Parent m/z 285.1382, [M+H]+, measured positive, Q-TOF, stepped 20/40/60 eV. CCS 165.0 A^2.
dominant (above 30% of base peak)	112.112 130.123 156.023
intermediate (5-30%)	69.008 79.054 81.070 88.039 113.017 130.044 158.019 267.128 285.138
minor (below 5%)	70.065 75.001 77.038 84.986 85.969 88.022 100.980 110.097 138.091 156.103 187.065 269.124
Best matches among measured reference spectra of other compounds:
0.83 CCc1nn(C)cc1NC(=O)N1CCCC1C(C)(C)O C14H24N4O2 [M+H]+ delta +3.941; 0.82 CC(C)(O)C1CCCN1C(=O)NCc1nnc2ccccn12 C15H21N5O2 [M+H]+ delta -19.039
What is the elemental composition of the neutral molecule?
C12H20N4O2S
What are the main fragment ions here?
267.128 C12H19N4OS+; 156.023 C5H6N3OS+; 130.123 C7H16NO+; 130.044 C4H8N3S+; 113.017 C4H5N2S+; 112.112 C7H14N+; 81.070 C6H9+; 79.054 C6H7+
Identify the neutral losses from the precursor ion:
H2O (water) to 267.128
Groups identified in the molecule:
alcohol; urea
Resolved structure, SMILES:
CCc1nnc(NC(=O)N(C)CC2(O)CCCC2)s1
